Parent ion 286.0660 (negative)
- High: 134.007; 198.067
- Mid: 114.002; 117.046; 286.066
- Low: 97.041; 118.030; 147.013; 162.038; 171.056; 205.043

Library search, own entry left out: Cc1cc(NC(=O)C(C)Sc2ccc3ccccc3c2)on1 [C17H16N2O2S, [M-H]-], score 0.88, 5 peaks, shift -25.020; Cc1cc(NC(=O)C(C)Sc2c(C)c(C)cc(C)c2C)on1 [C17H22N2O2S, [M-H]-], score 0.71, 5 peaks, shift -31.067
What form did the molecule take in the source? [M-H]-
Assigned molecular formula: C14H13N3O2S
For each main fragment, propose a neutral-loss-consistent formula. 134.007 C7H4NS-
Substructures: amide; nitrile; thioether; benzene ring
In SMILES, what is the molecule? Cc1cc(NC(=O)C(C)Sc2ccc(C#N)cc2)on1
Which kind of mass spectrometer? Bruker timsTOF Pro 2
Which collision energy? 20 eV
Collision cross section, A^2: 168.6
